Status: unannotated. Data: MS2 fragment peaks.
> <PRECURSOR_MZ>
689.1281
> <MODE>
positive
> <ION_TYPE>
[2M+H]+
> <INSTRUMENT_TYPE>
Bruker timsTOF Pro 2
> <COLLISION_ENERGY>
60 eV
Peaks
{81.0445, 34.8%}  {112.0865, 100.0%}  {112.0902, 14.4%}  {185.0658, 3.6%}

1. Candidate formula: C14H15Cl2FN4O
2. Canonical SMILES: CC(NC(=O)N(C)Cc1cc[nH]n1)c1cc(F)c(Cl)cc1Cl
3. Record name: 1-[1-(2,4-dichloro-5-fluorophenyl)ethyl]-3-methyl-3-[(1H-pyrazol-3-yl)methyl]urea
